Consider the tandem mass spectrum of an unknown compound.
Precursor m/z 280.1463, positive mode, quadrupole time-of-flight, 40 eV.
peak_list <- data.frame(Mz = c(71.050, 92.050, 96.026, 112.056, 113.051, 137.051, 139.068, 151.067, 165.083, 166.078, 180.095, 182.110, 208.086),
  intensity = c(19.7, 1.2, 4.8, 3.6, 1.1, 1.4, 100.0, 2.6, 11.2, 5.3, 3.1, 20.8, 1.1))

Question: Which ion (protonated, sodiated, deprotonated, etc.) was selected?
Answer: [M+H]+
Question: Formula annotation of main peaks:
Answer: 182.110 C9H13FN3+; 166.078 C8H9FN3+; 165.083 C9H10FN2+; 139.068 C7H8FN2+; 71.050 C4H7O+
Question: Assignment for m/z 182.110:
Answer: C9H13FN3+
Question: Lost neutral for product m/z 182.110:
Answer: C5H6O2
Question: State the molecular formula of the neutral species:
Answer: C14H18FN3O2
Question: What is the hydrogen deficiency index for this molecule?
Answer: 7
Question: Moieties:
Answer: amide; aniline nitrogen; pyridine; piperazine; aryl fluoride
Question: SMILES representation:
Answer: O=C(C1CCCO1)N1CCN(c2cccc(F)n2)CC1
